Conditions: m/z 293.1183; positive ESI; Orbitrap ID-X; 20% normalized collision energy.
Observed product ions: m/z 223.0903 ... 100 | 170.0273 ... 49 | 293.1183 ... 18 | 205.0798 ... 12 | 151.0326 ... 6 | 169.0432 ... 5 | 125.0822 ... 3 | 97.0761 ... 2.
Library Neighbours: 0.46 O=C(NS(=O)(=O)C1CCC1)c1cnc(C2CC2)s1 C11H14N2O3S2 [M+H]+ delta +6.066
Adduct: [M+H]+
Neutral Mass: 292.1106
Candidate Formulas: C13H22Cl2N2O (+0.4 ppm), C12H16N6OS (+1.3 ppm), C10H18FN4O3P (+3.3 ppm), C7H11F3N10 (-3.4 ppm), C10H21N4O2PS (-4.3 ppm); 20 CHNOPSFCl formulas within 5 ppm
Formula: C12H16N6OS
Fragments: 223.0903 C11H15N2OS+; 205.0798 C11H13N2S+; 169.0432 C7H9N2OS+; 151.0326 C7H7N2S+; 125.0822 C5H9N4+
Smiles: CC(C)C(NC(=O)c1csc(C2CC2)n1)c1nn[nH]n1
